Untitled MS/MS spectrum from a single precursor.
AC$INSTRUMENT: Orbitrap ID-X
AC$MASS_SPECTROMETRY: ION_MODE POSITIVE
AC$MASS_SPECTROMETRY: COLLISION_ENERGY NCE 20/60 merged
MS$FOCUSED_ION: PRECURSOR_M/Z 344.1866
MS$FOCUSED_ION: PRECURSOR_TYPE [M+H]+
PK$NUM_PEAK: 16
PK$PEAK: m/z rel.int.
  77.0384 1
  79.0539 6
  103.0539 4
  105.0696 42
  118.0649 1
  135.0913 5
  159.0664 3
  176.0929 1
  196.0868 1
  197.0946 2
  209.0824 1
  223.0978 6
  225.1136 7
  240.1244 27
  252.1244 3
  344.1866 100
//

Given [M+H]+, one obtains M = 344.1866 - 1.0073 = 343.1793 Da.
The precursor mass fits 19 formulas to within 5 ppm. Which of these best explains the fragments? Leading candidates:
C17H26FNO5 -0.5 ppm, 89%
C21H21N5 -1.1 ppm, 100%
C18H30FNS2 -3.0 ppm, 89%
C18H22FN5O -4.4 ppm, 100%
Fragment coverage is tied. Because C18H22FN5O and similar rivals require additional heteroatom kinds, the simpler C21H21N5 is chosen (-1.1 ppm; RDBE 14).
Fragment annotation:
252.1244 C14H14N5+, loss of toluene (C7H8)
240.1244 C13H14N5+, loss of C8H8
225.1136 C13H13N4+, loss of C8H9N
223.0978 C13H11N4+, loss of C8H11N
159.0664 C8H7N4+, loss of C13H15N
105.0696 C8H9+, loss of C13H13N5
103.0539 C8H7+, loss of C13H15N5
79.0539 C6H7+, loss of C15H15N5
Annotation: Cc1nnc(NCCc2ccccc2)c2nn(-c3ccccc3)c(C)c12, C21H21N5
